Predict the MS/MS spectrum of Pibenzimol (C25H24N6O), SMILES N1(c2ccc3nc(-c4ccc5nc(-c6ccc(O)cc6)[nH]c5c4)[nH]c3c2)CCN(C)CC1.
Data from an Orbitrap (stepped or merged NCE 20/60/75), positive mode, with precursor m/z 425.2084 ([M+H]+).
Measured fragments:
58.065 13
70.065 11
72.080 9
104.049 13
106.065 16
131.060 24
133.076 13
236.082 8
313.109 3
326.117 24
327.125 4
340.123 9
354.135 20
366.135 10
368.151 24
425.208 100
